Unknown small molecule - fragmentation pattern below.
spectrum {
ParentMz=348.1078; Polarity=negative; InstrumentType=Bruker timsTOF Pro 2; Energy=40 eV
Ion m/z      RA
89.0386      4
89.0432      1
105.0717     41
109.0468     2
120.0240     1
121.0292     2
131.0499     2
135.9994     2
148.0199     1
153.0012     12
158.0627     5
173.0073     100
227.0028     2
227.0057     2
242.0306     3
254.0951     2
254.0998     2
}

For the [M-H]- case the neutral comes to 348.1078 + 1.0073 = 349.1151 Da.
Accurate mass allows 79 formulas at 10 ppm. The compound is C18H20FNO3S (+0.8 ppm, 9 rings plus double bonds).
With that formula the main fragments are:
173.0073 C7H6FO2S-, loss of C11H13NO
153.0012 C7H5O2S-, loss of C11H14FNO
89.0386 C7H5-, loss of C11H14FNO3S
Q: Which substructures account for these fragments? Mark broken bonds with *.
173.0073 *c1ccc(S(C)(=O)=O)c(F)c1
153.0012 *c1ccc(S(C)(=O)=O)c(*)c1
89.0386 *c1cccc(C)c1
Answer: C18H20FNO3S, Cc1cccc(CC(=O)NC(C)c2ccc(S(C)(=O)=O)c(F)c2)c1
